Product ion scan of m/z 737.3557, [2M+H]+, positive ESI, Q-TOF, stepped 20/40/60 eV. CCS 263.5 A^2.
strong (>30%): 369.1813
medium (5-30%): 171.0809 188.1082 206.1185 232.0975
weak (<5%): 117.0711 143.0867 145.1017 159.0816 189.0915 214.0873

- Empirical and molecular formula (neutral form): C21H24N2O4
- Can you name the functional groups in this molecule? carboxylic acid; phenol; urea; benzene ring; piperidine
- Translate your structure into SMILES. c1cccc(C2CCN(C(=O)NCCc3cccc(O)c3)CC2)c1C(=O)O
